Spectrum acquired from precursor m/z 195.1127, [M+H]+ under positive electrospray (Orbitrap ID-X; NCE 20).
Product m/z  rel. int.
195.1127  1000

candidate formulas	C10H14N2O2 (-0.5 ppm), C5H15ClN6 (+3.9 ppm)
formula	C10H14N2O2
